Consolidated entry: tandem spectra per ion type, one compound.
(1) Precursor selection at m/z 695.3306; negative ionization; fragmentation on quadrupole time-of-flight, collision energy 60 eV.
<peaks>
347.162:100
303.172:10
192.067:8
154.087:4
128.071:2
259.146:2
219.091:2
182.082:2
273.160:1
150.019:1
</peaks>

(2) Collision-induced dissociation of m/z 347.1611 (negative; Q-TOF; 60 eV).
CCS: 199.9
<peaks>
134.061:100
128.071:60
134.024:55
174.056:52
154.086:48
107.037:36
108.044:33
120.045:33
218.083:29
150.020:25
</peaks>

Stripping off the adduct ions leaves 348.1689 from 695.3306 as [2M-H]-; 348.1684 from 347.1611 as [M-H]-.
{"formula": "C18H24N2O5", "fragments": "from the [M-H]- precursor, 174.056 C10H8NO2-; 154.086 C8H12NO2-; 134.061 C8H8NO-; 134.024 C7H4NO2-; 128.071 C6H10NO2-", "smiles": "CC(C(=O)Nc1ccc2c(c1)OCCCO2)N1CCC(C(=O)O)CC1"}
